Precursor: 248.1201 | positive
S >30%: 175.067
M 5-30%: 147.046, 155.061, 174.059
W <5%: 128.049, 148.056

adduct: [M+H]+
neutral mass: 247.1121
formula: C13H14FN3O
fragments: 175.067 C10H8FN2+; 174.059 C10H7FN2+; 148.056 C9H7FN+
groups: amide, benzene ring, pyridine, aryl fluoride
smiles: CN(C)C(=O)CNc1ccnc2cc(F)ccc12
instrument: Bruker timsTOF Pro 2
collision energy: 40 eV
ccs: 154.0
